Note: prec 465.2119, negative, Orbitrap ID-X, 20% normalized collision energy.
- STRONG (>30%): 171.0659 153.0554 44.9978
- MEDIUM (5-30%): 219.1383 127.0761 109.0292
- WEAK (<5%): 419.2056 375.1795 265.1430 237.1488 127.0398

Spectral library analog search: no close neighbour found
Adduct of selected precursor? [M+HCOO]-
Candidate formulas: C23H32O7 (-2.6 ppm), C19H37ClN4S2 (-2.7 ppm), C19H28F4N4O2 (-2.7 ppm), C19H33F5O2S (+3.7 ppm), C19H28N6O5 (+3.8 ppm); 53 CHNOPSFCl formulas within 5 ppm
Chemical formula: C23H32O7
Chemotaxonomic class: Naphthofurans
Assigned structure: CC(O)C(O)C=CC=CC(=O)OC1C=C2COC(=O)C2(O)C2(C)CCCC(C)(C)C12
Proposed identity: threo-6'-Hydroxyustusolate C
Known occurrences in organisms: Aspergillus ustus, Aspergillus insuetus, Aspergillus flavus
